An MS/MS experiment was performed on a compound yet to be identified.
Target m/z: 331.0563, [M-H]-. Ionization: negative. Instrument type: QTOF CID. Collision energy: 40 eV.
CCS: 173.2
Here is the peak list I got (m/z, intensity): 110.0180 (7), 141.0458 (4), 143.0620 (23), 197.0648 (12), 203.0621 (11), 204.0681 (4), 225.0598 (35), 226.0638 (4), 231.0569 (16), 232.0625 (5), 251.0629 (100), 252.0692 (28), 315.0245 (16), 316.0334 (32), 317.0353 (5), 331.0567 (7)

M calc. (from [M-H]-): 331.0563 + 1.0073 = 332.0636 Da
Of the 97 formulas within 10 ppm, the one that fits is C16H13FN2O3S (+1.5 ppm, RDBE 11).
Proposed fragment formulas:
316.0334 C15H9FN2O3S-, loss of a methyl radical (CH3)
315.0245 C15H8FN2O3S-, loss of CH4
143.0620 C9H7N2-, loss of C7H5FO3S
141.0458 C9H5N2-, loss of C7H7FO3S
110.0180 C6H3FO-, loss of C10H9N2O2S
Assign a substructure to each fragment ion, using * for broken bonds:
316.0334 *Oc1cc(S(=O)(=O)Nc2cnc3ccccc3c2)ccc1F
315.0245 *Oc1cc(S(=O)(=O)Nc2cnc3ccccc3c2)ccc1F
143.0620 *Nc1cnc2ccccc2c1
141.0458 *Nc1cnc2ccccc2c1
Structure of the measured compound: 4-fluoro-3-methoxy-N-(quinolin-3-yl)benzene-1-sulfonamide, C16H13FN2O3S, COc1cc(S(=O)(=O)Nc2cnc3ccccc3c2)ccc1F.
